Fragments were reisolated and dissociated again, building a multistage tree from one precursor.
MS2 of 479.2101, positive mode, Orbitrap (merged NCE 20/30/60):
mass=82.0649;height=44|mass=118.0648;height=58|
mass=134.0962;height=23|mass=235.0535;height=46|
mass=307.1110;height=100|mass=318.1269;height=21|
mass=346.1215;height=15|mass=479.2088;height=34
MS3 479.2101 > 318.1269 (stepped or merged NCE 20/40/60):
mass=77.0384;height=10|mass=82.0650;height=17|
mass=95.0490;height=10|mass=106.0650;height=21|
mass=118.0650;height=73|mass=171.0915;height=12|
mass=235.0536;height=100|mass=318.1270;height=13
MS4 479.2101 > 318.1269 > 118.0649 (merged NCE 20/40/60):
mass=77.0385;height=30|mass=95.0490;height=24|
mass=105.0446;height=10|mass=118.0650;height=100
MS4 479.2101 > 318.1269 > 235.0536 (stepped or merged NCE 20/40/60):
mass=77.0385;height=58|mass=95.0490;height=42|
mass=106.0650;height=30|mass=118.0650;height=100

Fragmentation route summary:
C26H31N4O3S+ -(C10H11NO)-> C16H20N3O2S+ -(C8H12N2O2S)-> C8H8N+
C26H31N4O3S+ -(C10H11NO)-> C16H20N3O2S+ -(C5H9N)-> C11H11N2O2S+
Adduct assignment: [M+H]+. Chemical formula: C26H30N4O3S. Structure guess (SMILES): Cc1nn(-c2ccccc2)c(C)c1S(=O)(=O)N1CCC(C(=O)N2CCc3ccccc3C2)CC1. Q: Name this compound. 2-{1-[(3,5-DIMETHYL-1-PHENYL-1H-PYRAZOL-4-YL)SULFONYL]PIPERIDINE-4-CARBONYL}-1,2,3,4-TETRAHYDROISOQUINOLINE.
